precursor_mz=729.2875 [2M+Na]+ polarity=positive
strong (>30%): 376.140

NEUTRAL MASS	353.1488
FORMULA	C18H19N5O3
INSTRUMENT	Bruker timsTOF Pro 2
COLLISION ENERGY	20 eV
CCS	250.2
